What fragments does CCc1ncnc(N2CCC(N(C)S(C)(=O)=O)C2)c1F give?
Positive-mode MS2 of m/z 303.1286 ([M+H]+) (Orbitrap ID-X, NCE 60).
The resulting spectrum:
154.0770 100 C7H9FN3+
155.0849 50
70.0647 33 C4H8N+
209.1196 29 C10H14FN4+
126.0583 20
154.0901 17
148.0864 14 C8H10N3+
162.1022 14 C9H12N3+
189.1133 13 C10H13N4+
168.0929 11 C8H11FN3+
195.1038 8 C9H12FN4+
223.1353 8 C11H16FN4+
140.0740 7
71.0725 6 C4H9N+
194.1087 6 C10H13FN3+
175.0977 6 C9H11N4+
